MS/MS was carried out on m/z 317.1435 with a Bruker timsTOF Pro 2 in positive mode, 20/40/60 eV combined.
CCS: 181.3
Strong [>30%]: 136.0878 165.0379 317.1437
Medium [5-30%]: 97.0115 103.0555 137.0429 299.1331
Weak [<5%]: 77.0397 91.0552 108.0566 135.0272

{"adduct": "[M+H]+", "neutral_mass": "316.1358", "formula": "C16H20N4OS", "fragments": "165.0379 C9H9OS+, 137.0429 C8H9S+, 136.0878 C7H10N3+", "smiles": "O=C(NCCc1nnc2n1CCC2)c1csc2c1CCCC2"}
